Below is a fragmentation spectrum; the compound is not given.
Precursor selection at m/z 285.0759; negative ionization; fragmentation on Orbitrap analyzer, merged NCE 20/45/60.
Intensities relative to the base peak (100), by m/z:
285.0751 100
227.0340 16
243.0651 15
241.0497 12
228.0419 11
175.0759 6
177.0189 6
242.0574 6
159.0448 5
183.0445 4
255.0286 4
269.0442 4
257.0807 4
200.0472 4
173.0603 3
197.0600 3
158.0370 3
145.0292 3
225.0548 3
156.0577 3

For [M-H]- the neutral molecule weighs 285.0759 + 1.0073 = 286.0832.
Candidates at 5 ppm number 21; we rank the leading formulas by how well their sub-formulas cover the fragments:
C10H15N4O4P +0.3 ppm, 100%
C11H15ClN4O3 -0.3 ppm, 100%
C16H14O5 -3.3 ppm, 100%
C7H16FN4O5P -3.7 ppm, 97%
Equal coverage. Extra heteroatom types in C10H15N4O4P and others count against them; C16H14O5 stands (-3.3 ppm, RDBE 10).
Which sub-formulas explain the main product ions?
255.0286 C14H7O5-, loss of C2H6
243.0651 C14H11O4-, loss of C2H2O
242.0574 C14H10O4-, loss of C2H3O
241.0497 C14H9O4-, loss of C2H4O
228.0419 C13H8O4-, loss of C3H5O
227.0340 C13H7O4-, loss of C3H6O
183.0445 C12H7O2-, loss of C4H6O3
177.0189 C9H5O4-, loss of C7H8O
159.0448 C10H7O2-, loss of C6H6O3
NPClassifier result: Shikimates and Phenylpropanoids; Flavonoids; Neoflavonoids
Which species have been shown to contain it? Persicaria perfoliata
The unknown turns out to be (4R)-5,7-dihydroxy-4-(4-methoxyphenyl)-3,4-dihydro-2H-1-benzopyran-2-one; its formula is C16H14O5 and its SMILES is COc1ccc(C2CC(=O)Oc3cc(O)cc(O)c32)cc1.
Stereo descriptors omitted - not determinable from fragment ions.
